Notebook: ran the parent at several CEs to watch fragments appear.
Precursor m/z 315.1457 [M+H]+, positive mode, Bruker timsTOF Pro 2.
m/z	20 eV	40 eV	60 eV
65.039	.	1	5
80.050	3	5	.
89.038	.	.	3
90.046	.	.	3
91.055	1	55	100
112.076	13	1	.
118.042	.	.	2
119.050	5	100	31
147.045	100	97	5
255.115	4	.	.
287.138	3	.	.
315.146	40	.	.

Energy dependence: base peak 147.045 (C9H7O2+) at low CE -> 91.055 (C7H7+) at high CE.
FRAGMENTS: 147.045 C9H7O2+, 119.050 C8H7O+, 112.076 C6H10NO+, 91.055 C7H7+
FORMULA: C16H18N4O3
NAME: 4-[(3S,4S)-1-(1,3-dihydro-2-benzofuran-5-carbonyl)-4-methoxypyrrolidin-3-yl]-1H-1,2,3-triazole
SMILES: COC1CN(C(=O)c2ccc3c(c2)COC3)CC1c1c[nH]nn1
